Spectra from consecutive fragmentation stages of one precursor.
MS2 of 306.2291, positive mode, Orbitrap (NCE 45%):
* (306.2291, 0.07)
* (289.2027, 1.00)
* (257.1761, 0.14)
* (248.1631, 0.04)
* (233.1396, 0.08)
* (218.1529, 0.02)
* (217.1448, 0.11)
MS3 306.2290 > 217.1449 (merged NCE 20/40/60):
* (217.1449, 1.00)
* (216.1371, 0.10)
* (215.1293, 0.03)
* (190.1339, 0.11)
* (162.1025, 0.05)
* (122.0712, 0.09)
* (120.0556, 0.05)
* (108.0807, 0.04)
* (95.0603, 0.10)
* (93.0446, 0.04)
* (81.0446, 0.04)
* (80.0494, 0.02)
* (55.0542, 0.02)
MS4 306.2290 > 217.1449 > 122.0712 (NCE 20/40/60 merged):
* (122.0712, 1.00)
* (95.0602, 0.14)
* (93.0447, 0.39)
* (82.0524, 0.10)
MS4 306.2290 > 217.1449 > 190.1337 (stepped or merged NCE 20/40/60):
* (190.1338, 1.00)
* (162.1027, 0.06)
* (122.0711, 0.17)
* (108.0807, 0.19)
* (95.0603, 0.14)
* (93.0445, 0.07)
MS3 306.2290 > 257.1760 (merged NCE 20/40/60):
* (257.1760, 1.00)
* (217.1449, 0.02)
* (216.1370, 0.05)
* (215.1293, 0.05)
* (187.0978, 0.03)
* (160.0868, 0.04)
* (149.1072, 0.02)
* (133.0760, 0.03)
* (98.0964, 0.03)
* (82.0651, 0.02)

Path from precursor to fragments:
C16H28N5O+ -(C4H11NO)-> C12H17N4+ -(C6H9N)-> C6H8N3+
C16H28N5O+ -(C4H11NO)-> C12H17N4+ -(CHN)-> C11H16N3+
C16H28N5O+ -(CH7NO)-> C15H21N4+
{"adduct": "[M+H]+", "formula": "C16H27N5O", "smiles": "COC1CC(CN)N(c2cc(N3CCC(C)CC3)ncn2)C1", "name": "1-[(2S,4S)-4-methoxy-1-[6-(4-methylpiperidin-1-yl)pyrimidin-4-yl]pyrrolidin-2-yl]methanamine"}
